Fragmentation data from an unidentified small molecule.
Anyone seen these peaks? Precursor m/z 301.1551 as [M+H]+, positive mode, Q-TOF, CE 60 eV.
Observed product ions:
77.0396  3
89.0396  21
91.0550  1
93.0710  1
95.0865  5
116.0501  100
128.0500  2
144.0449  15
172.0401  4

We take [M+H]+, so the intact neutral weighs 301.1551 - 1.0073 = 300.1478 Da.
Of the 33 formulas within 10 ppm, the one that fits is C17H20N2O3 (+1.4 ppm, RDBE 9).
Key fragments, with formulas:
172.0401 C10H6NO2+, loss of C7H15NO
144.0449 C9H6NO+, loss of C8H15NO2
116.0501 C8H6N+, loss of C9H15NO3
95.0865 C7H11+, loss of C10H10N2O3
77.0396 C6H5+, loss of C11H16N2O3; phenyl
Suggested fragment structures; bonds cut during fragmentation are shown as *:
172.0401 *C(=O)c1coc(-c2ccccc2)n1
144.0449 *c1coc(-c2ccccc2)n1
95.0865 *CC1CCC(*)CC1
77.0396 *c1ccccc1
This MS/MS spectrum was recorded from O=C(NC1CCC(CO)CC1)c1coc(-c2ccccc2)n1, which has the formula C17H20N2O3.
